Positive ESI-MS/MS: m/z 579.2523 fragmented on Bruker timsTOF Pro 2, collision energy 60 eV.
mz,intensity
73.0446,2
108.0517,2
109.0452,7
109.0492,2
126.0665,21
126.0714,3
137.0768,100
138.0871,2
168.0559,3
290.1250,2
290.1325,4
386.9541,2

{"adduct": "[2M+H]+", "neutral_mass": "289.1227", "precursor_ion": "C30H33F2N6O4+", "fragments": "126.0665 C5H8N3O+, 109.0452 C7H6F+", "diagnostic_ions": "109.0452 = fluorobenzyl", "formula": "C15H16FN3O2", "rdbe": "9", "groups": "amide; benzene ring; pyrimidine; aryl fluoride", "name": "2-(4-fluorophenyl)-2-methyl-N-(6-methyl-2-oxo-1,2-dihydropyrimidin-4-yl)propanamide", "smiles": "Cc1cc(NC(=O)C(C)(C)c2ccc(F)cc2)nc(=O)[nH]1"}
